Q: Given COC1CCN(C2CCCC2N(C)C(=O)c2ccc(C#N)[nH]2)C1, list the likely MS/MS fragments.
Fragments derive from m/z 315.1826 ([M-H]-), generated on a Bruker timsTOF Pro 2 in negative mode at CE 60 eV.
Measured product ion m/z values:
214.098; 0.031 C12H12N3O- / 186.068; 0.062 / 157.079; 0.059 / 148.051; 0.066 C7H6N3O- / 133.038; 0.053 C7H5N2O- / 118.016; 0.095 C6H2N2O- / 117.052; 0.041 / 117.046; 0.065 C7H5N2- / 91.031; 1.000 C5H3N2- / 90.024; 0.436 / 89.016; 0.188
